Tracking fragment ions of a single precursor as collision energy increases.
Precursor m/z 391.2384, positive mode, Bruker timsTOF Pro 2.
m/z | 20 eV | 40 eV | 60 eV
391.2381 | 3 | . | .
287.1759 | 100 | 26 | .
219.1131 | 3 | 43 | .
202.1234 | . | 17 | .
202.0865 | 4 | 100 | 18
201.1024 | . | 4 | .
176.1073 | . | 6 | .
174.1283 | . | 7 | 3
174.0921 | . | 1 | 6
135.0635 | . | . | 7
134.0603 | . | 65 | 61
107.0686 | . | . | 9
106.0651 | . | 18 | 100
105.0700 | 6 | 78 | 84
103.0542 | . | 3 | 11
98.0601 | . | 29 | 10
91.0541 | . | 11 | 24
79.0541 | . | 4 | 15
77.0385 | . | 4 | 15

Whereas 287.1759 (C17H23N2O2+) is the most intense fragment under gentle conditions, 106.0651 (C7H8N+) prevails under harsh ones.
{"adduct": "[M+H]+", "formula": "C25H30N2O2", "smiles": "CC(c1ccccc1)N(C(=O)c1ccc(CN2CCCC2=O)cc1)C1CCCC1"}
